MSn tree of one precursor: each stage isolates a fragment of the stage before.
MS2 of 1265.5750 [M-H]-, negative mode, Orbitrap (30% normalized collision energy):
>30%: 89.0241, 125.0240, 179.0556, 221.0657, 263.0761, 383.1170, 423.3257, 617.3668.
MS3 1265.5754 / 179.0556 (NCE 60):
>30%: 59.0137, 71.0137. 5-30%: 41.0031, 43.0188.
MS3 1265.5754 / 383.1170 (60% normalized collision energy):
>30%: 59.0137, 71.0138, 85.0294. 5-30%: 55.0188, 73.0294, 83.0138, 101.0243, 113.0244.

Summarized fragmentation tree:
C59H93O29-, minus C53H82O23 gives C6H11O6-
C59H93O29-, minus C45H70O17 gives C14H23O12-
{"formula": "C59H94O29", "class": "Terpene glycosides", "smiles": "CC1(C)CCC2(C(=O)OC3OC(COC4OC(CO)C(O)C(O)C4OC4OC(CO)C(O)C(O)C4O)C(O)C(OC4OC(CO)C(O)C(O)C4O)C3O)CCC3(C)C(=CCC4C5(C)CCC(OC6OCC(O)C(O)C6O)C(C)(C(=O)O)C5CCC43C)C2C1"}
